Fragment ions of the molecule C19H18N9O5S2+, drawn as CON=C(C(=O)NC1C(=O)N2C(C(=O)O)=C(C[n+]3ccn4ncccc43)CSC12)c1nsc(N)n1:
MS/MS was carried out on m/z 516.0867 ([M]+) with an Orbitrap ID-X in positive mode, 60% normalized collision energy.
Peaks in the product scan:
53.0383 : 4, 73.9929 : 29, 80.0491 : 10, 85.0103 : 9, 97.0103 : 20,
112.0212 : 18, 120.0553 : 100, 124.0212 : 9, 125.9991 : 8, 127.0070 : 12,
139.0322 : 16, 140.0161 : 14, 141.9941 : 47, 157.0176 : 18, 167.0270 : 8,
175.0280 : 5
